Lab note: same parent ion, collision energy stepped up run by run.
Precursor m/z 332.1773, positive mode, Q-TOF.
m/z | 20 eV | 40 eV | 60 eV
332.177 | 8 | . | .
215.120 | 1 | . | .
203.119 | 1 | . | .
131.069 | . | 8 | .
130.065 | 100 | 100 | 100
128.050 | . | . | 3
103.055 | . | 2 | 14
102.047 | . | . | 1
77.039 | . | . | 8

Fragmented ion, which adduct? [M+H]+. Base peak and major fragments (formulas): 130.065 C9H8N+. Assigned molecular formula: C18H22FN3O2. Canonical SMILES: O=C(C1CC(F)CN1Cc1cccc2cc[nH]c12)N1CCOCC1.
